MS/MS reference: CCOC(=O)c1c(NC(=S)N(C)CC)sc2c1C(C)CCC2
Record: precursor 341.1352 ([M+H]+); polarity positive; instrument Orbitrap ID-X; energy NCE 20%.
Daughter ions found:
102.037:100[C4H8NS+] 295.093:24[C14H19N2OS2+] 236.020:10[C11H10NOS2+] 74.005:9[C2H4NS+] 60.080:3[C3H10N+] 341.135:2[C16H25N2O2S2+]
